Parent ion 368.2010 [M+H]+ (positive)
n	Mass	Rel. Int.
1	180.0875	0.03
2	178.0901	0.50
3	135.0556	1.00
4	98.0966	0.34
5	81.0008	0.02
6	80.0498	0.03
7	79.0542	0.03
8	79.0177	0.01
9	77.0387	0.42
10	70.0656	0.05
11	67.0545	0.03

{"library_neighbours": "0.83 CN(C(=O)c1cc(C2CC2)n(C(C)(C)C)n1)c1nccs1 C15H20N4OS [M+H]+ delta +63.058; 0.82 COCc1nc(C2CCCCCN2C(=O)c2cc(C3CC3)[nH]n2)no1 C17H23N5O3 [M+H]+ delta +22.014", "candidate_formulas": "C18H29N3O3S (+2.1 ppm), C21H25F4N (+3.8 ppm), C12H30N7O2PS (+4.9 ppm); 44 CHNOPSFCl formulas within 10 ppm", "formula": "C18H29N3O3S", "smiles": "CN(C(=O)c1cc(C2CC2)n(C(C)(C)C)n1)C1CCCC1S(C)(=O)=O", "instrument": "Bruker timsTOF Pro 2", "collision_energy": "60 eV", "ccs": "186.1"}
